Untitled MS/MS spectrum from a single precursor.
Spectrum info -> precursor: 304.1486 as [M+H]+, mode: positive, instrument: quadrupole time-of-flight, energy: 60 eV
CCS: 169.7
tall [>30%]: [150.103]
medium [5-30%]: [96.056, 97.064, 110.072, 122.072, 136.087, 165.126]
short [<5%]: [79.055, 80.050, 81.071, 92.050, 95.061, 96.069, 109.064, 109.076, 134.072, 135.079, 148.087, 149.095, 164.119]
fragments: 150.103 C8H12N3+, 136.087 C7H10N3+, 122.072 C6H8N3+, 110.072 C5H8N3+, 96.056 C4H6N3+
formula: C16H21N3OS
rdbe: 8
groups: methoxy, thioether, benzene ring
smiles: COc1ccccc1SCc1nnc2n1CC(C)(C)CC2
